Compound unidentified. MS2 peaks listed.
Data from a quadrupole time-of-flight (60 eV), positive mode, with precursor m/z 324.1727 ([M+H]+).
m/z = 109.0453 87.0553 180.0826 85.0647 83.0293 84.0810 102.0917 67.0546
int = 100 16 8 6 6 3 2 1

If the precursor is [M+H]+, then M = 324.1727 - 1.0073 = 323.1654 Da.
Candidates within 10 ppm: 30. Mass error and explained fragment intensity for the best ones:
C9H22FN9OS +0.7 ppm, 100%
C16H22FN3O3 +2.8 ppm, 100%
C9H19F2N9O2 +7.6 ppm, 100%
Explained-intensity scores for C16H22FN3O3 and C9H19F2N9O2 are indistinguishable; the molecular formula is C16H22FN3O3 (+2.8 ppm, RDBE 7).
Subformula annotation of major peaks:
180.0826 C10H11FNO+, loss of C6H12N2O2
109.0453 C7H6F+, loss of C9H17N3O3; fluorobenzyl
87.0553 C3H7N2O+, loss of C13H16FNO2
85.0647 C5H9O+, loss of C11H14FN3O2
Product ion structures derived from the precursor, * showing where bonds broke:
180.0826 *CCNC(=O)Cc1ccc(F)cc1
109.0453 *Cc1ccc(F)cc1
85.0647 *CC1CCCO1
Pretty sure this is O=C(Cc1ccc(F)cc1)NCCNC(=O)NCC1CCCO1 - formula checks out as C16H22FN3O3.
